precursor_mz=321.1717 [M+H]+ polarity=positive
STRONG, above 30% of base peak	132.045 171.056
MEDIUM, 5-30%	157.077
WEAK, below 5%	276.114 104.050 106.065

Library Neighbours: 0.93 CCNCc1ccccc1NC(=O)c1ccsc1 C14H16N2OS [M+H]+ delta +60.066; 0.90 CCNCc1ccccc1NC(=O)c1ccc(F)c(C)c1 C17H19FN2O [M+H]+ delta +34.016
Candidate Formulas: C19H20N4O (+2.2 ppm), C11H21F5N4O (+2.7 ppm), C14H26FN2O3P (-6.5 ppm), C10H23F3N4O4 (-8.5 ppm); 30 CHNOPSFCl formulas within 10 ppm
Formula: C19H20N4O
Groups: amide, tertiary amine, benzene ring, pyrazole
Smiles: N(C)(C)Cc1ccccc1NC(=O)c1cnn(-c2ccccc2)c1
Instrument: Bruker timsTOF Pro 2
Collision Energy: 40 eV
Ccs: 182.2
